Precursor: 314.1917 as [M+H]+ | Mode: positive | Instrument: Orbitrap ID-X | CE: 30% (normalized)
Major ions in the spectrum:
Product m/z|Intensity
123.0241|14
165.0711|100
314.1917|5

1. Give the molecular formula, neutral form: C20H24FNO
2. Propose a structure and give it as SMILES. c1(F)ccc(C(=O)CCCN(CC)CCc2ccccc2)cc1
